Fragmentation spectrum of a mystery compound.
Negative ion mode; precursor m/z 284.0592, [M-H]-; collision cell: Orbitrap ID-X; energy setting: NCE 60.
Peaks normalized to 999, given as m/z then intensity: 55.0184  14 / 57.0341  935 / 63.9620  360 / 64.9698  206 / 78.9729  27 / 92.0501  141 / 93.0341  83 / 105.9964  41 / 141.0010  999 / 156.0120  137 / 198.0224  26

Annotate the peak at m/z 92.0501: C6H6N-. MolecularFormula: C12H15NO5S. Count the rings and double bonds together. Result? 6. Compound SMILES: O=C(O)CC1COCCN1S(=O)(=O)c1ccccc1.
